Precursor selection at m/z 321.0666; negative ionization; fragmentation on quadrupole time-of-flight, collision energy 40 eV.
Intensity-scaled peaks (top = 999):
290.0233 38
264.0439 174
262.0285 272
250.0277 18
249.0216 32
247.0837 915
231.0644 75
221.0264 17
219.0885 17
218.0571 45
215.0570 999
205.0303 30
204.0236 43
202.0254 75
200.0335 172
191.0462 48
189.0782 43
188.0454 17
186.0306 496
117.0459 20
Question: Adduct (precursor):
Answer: [M-H]-
Question: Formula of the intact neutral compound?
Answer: C13H14N4O4S
Question: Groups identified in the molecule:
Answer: ester, amide, methoxy, thioether, pyridine, pyrimidine
Question: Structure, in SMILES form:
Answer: CNC(=O)CSc1nc2nc(C)cc(C(=O)OC)c2c(=O)[nH]1
